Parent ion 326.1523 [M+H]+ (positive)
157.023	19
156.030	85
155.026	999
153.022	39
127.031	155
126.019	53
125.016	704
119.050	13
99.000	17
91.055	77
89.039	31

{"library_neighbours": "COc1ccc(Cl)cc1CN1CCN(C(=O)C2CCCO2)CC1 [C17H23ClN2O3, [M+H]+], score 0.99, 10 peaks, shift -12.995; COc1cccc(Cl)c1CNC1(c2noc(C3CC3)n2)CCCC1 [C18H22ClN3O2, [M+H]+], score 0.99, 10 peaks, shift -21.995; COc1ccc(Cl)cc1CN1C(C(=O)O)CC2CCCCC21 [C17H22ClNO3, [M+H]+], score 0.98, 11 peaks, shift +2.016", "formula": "C17H24ClNO3", "fragments": "155.026 C8H8ClO+; 127.031 C7H8Cl+; 125.016 C7H6Cl+; 91.055 C7H7+; 89.039 C7H5+", "name": "3-{1-[(5-chloro-2-methoxyphenyl)methyl]pyrrolidin-2-yl}oxan-4-ol", "smiles": "COc1ccc(Cl)cc1CN1CCCC1C1COCCC1O", "instrument": "Bruker timsTOF Pro 2", "collision_energy": "40 eV", "ccs": "172.9"}
